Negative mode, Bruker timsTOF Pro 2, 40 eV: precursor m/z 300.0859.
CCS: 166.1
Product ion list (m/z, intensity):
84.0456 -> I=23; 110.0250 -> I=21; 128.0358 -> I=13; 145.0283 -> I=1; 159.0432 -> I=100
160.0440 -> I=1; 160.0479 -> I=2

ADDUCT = [M-H]-
FORMULA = C14H14F3NO3
NAME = 2-({2-[4-(trifluoromethyl)phenyl]ethyl}carbamoyl)cyclopropane-1-carboxylic acid
SMILES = O=C(O)C1CC1C(=O)NCCc1ccc(C(F)(F)F)cc1
